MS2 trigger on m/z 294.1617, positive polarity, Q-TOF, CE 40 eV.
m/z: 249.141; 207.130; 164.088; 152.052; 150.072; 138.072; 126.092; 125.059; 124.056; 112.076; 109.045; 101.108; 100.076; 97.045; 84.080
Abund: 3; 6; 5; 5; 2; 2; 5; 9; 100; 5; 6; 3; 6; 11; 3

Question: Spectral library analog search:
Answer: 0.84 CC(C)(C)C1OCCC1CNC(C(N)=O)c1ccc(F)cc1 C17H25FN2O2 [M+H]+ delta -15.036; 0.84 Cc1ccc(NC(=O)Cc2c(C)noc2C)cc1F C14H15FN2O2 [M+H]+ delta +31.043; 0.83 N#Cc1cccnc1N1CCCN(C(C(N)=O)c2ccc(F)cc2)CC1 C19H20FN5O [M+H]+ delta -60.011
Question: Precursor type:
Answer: [M+H]+
Question: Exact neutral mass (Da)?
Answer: 293.1540
Question: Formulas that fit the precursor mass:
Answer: C16H24NO2P (-0.1 ppm), C15H20FN3O2 (+1.6 ppm), C15H23N3OS (-6.0 ppm), C13H19F4N3 (+9.9 ppm); 15 CHNOPSFCl formulas within 10 ppm
Question: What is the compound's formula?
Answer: C15H20FN3O2
Question: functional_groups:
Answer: amide; tertiary amine; benzene ring; aryl fluoride
Question: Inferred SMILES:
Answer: CC(=O)N1CCCN(C(C(N)=O)c2ccc(F)cc2)CC1
